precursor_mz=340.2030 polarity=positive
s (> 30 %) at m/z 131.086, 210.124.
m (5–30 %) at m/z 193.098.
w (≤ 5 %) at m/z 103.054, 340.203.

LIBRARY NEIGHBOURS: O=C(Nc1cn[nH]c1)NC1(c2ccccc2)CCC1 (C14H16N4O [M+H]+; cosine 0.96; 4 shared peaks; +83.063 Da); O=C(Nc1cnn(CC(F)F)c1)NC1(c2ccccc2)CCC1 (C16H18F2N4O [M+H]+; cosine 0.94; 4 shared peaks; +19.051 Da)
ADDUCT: [M+H]+
FORMULA: C20H25N3O2
SMILES: O=C(CCc1nnc(C2CCCC2)o1)NC1(c2ccccc2)CCC1
INSTRUMENT: Bruker timsTOF Pro 2
COLLISION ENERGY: 20 eV
CCS: 190.8
